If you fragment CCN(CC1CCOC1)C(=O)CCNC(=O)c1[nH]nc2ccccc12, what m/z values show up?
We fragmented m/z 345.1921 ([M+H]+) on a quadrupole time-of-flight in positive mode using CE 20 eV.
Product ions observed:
216.078 1.00 C11H10N3O2+
345.192 0.82 C18H25N4O3+
184.134 0.65 C10H18NO2+
130.123 0.31 C7H16NO+
174.067 0.28 C9H8N3O+
145.040 0.05 C8H5N2O+
Ion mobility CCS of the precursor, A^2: 186.9
